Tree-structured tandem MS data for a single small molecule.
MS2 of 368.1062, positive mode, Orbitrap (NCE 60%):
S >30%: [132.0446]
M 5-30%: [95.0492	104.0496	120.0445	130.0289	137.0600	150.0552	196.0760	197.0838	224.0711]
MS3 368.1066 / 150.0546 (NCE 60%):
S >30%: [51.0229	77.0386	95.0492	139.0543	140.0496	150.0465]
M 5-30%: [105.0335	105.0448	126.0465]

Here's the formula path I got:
C19H18N3O3S+, minus C11H10N2OS gives C8H8NO2+
adduct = [M+H]+
formula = C19H17N3O3S
name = 2-[(2,3-dimethoxybenzylidene)amino]-N-(1,3-thiazol-2-yl)benzamide
smiles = COc1cccc(C=Nc2ccccc2C(=O)Nc2nccs2)c1OC
